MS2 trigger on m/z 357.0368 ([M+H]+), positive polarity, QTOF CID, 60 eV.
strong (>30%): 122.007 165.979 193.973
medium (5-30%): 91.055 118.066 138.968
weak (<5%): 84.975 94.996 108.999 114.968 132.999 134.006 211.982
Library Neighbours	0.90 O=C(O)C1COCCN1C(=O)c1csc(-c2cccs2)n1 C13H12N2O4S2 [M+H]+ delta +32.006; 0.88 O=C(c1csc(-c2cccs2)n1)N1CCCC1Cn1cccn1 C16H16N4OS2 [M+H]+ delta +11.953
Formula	C17H12N2O3S2
Groups	carboxylic acid, amide, benzene ring, thiophene, thiazole
Smiles	O=C(O)C1CN(C(=O)c2csc(-c3ccsc3)n2)c2ccccc21
